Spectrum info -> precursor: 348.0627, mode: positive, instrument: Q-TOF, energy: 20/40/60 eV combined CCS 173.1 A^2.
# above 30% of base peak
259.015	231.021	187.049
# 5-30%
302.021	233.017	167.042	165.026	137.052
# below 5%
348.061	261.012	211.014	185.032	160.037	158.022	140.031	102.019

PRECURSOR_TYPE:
[M+H]+
Give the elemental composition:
C13H12F3N3O3S
What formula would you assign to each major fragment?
302.021 C11H7F3N3O2S+, 259.015 C10H6F3N2OS+, 187.049 C8H6F3N2+, 185.032 C8H4F3N2+, 167.042 C8H5F2N2+, 165.026 C8H3F2N2+, 102.019 C3H4NO3+
Which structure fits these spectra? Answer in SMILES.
CCOC(=O)NC(=O)CSc1nc(C)cc(C(F)(F)F)c1C#N
